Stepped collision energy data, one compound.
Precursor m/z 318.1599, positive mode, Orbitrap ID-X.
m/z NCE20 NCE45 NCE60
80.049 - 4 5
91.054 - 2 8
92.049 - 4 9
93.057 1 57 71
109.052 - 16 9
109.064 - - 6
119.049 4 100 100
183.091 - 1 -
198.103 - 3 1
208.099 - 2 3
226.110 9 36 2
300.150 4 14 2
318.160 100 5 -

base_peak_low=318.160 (C20H20N3O+); base_peak_high=119.049 (C8H7O+)
{"adduct": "[M+H]+", "fragments": "300.150 C20H18N3+, 226.110 C14H14N2O+, 119.049 C8H7O+, 93.057 C6H7N+", "formula": "C20H19N3O", "smiles": "Cc1cccc(C(=O)Nc2ccc(NCc3cccnc3)cc2)c1"}
